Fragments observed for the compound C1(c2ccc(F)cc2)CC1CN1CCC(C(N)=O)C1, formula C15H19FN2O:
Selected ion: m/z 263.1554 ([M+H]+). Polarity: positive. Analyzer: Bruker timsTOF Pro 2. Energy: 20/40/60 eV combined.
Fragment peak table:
- MZ:83.0295, intensity:9.3
- MZ:109.0452, intensity:100.0, ann:C7H6F+
- MZ:115.0870, intensity:12.3, ann:C5H11N2O+
- MZ:129.0700, intensity:8.7, ann:C10H9+
- MZ:133.0453, intensity:8.0, ann:C9H6F+
- MZ:134.0530, intensity:13.3, ann:C9H7F+
- MZ:149.0766, intensity:86.3, ann:C10H10F+
- MZ:263.1559, intensity:17.6, ann:C15H20FN2O+
CCS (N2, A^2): 163.4
